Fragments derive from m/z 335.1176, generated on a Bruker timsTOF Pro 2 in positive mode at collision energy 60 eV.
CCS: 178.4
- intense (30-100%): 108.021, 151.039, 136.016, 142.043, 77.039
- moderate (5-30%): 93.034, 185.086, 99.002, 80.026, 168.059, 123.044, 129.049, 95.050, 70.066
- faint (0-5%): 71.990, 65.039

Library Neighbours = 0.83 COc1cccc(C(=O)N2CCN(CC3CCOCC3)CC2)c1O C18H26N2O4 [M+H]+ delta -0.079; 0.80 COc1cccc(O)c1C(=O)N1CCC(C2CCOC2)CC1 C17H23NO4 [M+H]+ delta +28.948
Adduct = [M+H]+
Formula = C15H18N4O3S
Fragments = 185.086 C7H13N4S+; 151.039 C8H7O3+; 142.043 C5H8N3S+; 93.034 C6H5O+; 77.039 C6H5+
Rdbe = 9
Smiles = C1CN(c2nnc(C)s2)CCN1C(=O)c1cccc(OC)c1O
